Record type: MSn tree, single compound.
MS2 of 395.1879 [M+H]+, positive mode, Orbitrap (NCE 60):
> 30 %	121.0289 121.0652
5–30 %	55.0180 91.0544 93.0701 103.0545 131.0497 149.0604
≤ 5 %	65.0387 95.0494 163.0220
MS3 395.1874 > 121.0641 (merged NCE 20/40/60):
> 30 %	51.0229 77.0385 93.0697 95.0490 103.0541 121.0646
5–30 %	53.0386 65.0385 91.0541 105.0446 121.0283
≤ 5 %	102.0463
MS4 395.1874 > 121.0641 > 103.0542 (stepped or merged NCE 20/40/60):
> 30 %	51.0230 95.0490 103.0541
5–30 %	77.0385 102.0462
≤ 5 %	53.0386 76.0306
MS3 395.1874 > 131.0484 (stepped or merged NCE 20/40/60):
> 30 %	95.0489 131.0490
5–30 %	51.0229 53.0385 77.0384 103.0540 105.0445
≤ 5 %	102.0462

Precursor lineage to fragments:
C22H24FN4O2+ -(C14H15FN4O)-> C8H9O+ -(H2O)-> C8H7+
C22H24FN4O2+ -(C13H17FN4O)-> C9H7O+
Q: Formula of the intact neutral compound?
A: C22H23FN4O2
Q: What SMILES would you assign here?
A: CCOc1ccccc1C(=O)N1CCN(c2nccn2-c2ccccc2F)CC1
